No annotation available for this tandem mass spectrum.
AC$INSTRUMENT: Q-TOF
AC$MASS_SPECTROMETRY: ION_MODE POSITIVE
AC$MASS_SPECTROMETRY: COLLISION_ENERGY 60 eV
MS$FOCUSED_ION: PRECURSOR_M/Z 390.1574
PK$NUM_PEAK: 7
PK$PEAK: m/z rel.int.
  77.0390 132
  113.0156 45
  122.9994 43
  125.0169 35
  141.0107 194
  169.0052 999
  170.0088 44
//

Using [M+H]+, the arithmetic 390.1574 - 1.0073 gives 389.1501 Da for M.
formula_candidates=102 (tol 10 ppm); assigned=C20H24ClN3O3; error=-1.3 ppm; rdbe=10
Top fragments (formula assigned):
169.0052 C8H6ClO2+, loss of C12H19N3O
141.0107 C7H6ClO+, loss of C13H19N3O2
125.0169 C7H6Cl+, loss of C13H19N3O3; chlorobenzyl
122.9994 C7H4Cl+, loss of C13H21N3O3
113.0156 C6H6Cl+, loss of C14H19N3O3
77.0390 C6H5+, loss of C14H20ClN3O3; phenyl
Compound: O=C(O)c1ccc(Cl)c(CN2CCC(Cc3nc(C4CCC4)no3)CC2)c1; Formula: C20H24ClN3O3
